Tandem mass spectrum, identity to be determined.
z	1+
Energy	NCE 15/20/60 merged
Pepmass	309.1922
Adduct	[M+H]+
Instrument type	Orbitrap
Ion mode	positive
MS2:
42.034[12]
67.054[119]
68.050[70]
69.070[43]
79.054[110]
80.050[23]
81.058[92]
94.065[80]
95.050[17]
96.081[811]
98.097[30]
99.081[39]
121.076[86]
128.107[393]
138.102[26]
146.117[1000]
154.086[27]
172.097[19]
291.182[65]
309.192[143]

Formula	C15H24N4O3
Smiles	COCC1(O)CCN(C(=O)NC2CCc3[nH]ncc3C2)CC1
